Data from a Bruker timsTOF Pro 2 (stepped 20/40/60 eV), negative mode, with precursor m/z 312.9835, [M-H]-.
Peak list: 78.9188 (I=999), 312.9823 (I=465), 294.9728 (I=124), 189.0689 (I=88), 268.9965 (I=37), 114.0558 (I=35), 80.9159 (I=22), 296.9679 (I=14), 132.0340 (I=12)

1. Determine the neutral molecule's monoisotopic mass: 313.9902
2. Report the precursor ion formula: C11H10BrN2O4-
3. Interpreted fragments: 294.9728 C11H8BrN2O3-, 189.0689 C10H9N2O2-, 78.9188 Br-
4. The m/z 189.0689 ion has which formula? C10H9N2O2-
5. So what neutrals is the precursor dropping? H2O (water) to 294.9728
6. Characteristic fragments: 78.9188 = bromide
7. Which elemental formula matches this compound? C11H11BrN2O4
8. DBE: 7
9. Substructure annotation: carboxylic acid; amide; pyridine; aryl bromide
10. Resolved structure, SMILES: O=C(O)CN(C(=O)c1c[nH]c(=O)c(Br)c1)C1CC1
